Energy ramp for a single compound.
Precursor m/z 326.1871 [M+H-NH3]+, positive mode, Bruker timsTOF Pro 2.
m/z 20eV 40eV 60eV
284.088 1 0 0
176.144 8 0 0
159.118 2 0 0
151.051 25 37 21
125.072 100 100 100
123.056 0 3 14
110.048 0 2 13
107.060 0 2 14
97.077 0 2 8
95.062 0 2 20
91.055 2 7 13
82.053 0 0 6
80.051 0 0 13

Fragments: 125.072 C6H9N2O+; 123.056 C6H7N2O+; 110.048 C5H6N2O+; 107.060 C6H7N2+; 95.062 C5H7N2+; 91.055 C7H7+; 80.051 C5H6N+
Formula: C19H26N4O2
Smiles: CN(C)C(=O)c1cccc(CN2CCOC(c3cnn(CC)c3)C2)c1
